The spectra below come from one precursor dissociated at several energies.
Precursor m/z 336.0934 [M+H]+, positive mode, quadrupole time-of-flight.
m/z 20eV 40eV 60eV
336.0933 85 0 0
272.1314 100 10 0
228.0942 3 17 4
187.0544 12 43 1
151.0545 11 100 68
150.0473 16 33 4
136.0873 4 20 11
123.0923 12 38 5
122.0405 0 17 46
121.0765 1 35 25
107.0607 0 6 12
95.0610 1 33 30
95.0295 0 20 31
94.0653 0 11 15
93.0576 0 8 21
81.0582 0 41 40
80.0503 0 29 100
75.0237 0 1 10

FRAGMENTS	187.0544 C7H11N2O2S+; 150.0473 C7H5FN3+; 121.0765 C7H9N2+; 107.0607 C6H7N2+
FORMULA	C14H14FN5O2S
SMILES	Cn1nc(C2CC2)cc1S(=O)(=O)Nc1n[nH]c2cccc(F)c12
